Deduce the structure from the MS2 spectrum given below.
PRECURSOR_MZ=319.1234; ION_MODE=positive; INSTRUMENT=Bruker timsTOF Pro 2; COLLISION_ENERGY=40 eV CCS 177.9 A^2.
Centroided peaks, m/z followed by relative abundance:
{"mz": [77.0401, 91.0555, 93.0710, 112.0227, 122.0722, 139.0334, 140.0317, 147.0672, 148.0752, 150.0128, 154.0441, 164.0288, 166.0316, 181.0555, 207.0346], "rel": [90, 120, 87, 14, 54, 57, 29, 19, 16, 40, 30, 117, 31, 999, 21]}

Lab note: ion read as [M+H]+, so M = 319.1234 - 1.0073 = 318.1161 Da.
Mass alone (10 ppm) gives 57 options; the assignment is C15H18N4O2S, error +3.4 ppm, RDBE 9.
The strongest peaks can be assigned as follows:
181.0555 C7H9N4S+, loss of C8H10O2
164.0288 C7H6N3S+, loss of C8H13NO2
150.0128 C6H4N3S+, loss of C9H15NO2
139.0334 C6H7N2S+, loss of C9H12N2O2
93.0710 C7H9+, loss of C8H10N4O2S
91.0555 C7H7+, loss of C8H12N4O2S
77.0401 C6H5+, loss of C9H14N4O2S
The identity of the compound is Cn1cc(-c2csc(NC(=O)C3CC34CCOCC4)n2)cn1, formula C15H18N4O2S.
